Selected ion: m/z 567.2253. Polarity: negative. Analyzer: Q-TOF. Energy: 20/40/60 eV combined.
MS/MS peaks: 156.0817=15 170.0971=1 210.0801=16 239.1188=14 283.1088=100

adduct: [2M-H]-
formula: C16H16N2O3
fragments: 283.1088 C16H15N2O3-; 210.0801 C13H10N2O-; 156.0817 C11H10N-
smiles: Cc1ccc2nc(C)c(C(=O)NC3(C(=O)O)CC3)cc2c1
